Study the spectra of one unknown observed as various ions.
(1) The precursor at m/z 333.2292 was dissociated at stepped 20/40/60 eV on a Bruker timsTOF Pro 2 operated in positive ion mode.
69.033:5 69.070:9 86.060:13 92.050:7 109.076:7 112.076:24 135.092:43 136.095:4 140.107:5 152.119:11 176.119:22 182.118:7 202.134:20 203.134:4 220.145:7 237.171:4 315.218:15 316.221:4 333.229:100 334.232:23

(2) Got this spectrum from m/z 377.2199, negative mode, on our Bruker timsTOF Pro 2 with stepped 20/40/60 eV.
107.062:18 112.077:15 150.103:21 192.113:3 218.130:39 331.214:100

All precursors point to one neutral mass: 332.2219 from 333.2292 as [M+H]+, 332.2217 from 377.2199 as [M+HCOO]-.
- Top-ranked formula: C18H28N4O2
- Top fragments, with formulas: from the [M+HCOO]- precursor, 331.214 C18H27N4O2-; 218.130 C12H16N3O-; 150.103 C8H12N3-; 112.077 C6H10NO-; 107.062 C6H7N2-
- Enter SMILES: Cc1cccc(NCCNC(=O)CC(C)NC(=O)C2CCCC2)n1
